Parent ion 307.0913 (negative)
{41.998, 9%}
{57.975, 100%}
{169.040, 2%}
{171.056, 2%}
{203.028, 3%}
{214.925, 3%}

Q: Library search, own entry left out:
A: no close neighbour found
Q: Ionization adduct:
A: [M-H]-
Q: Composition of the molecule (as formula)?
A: C18H16N2OS
Q: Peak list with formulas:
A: 203.028 C10H7N2OS-, 41.998 CNO-
Q: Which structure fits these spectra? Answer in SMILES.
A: CC(Sc1nc(=O)cc(-c2ccccc2)[nH]1)c1ccccc1
Q: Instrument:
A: Orbitrap ID-X
Q: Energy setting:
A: NCE 60
